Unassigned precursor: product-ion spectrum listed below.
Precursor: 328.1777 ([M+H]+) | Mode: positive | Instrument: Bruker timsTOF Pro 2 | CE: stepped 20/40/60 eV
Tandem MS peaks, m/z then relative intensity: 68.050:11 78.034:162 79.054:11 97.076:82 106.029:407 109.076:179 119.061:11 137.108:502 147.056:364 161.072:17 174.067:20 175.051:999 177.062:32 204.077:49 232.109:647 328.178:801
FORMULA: C17H21N5O2
SMILES: Cc1cc(C(=O)NCCCn2nc(C)cc2C)c2c(C)noc2n1
